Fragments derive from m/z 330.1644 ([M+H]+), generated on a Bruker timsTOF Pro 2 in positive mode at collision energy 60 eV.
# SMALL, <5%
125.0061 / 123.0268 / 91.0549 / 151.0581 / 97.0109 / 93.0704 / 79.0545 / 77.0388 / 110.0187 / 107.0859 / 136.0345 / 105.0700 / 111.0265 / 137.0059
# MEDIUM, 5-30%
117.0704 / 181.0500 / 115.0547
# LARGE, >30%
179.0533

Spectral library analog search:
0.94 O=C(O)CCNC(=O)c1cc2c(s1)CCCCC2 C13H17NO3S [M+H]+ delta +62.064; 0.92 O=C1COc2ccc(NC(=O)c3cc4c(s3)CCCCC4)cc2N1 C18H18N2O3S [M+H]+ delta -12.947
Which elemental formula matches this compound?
C18H23N3OS
For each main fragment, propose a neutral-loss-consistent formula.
179.0533 C10H11OS+; 125.0061 C6H5OS+; 123.0268 C7H7S+
What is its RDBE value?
9
Which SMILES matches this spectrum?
c1nccn1C1CCCN(C(=O)c2cc3c(s2)CCCCC3)C1
